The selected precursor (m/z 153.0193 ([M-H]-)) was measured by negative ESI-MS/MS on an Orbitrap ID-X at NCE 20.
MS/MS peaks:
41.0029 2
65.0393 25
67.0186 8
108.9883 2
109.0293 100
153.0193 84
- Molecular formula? C7H6O4
- Candidate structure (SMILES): O=C(O)c1ccc(O)cc1O
- Title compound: 2,4-dihydroxybenzoic acid
- Known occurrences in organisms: Olea europaea
